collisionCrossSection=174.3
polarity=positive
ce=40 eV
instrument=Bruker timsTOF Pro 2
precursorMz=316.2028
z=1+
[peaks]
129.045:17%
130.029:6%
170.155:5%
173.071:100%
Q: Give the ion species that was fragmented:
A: [M+H]+
Q: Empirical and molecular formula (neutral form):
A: C18H25N3O2
Q: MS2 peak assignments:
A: 173.071 C10H9N2O+; 130.029 C8H4NO+; 129.045 C8H5N2+
Q: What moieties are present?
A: alcohol; tertiary amine; benzene ring; pyrimidine
Q: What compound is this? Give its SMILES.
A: CC1(C)CC(O)CCN(CCn2cnc3ccccc3c2=O)C1
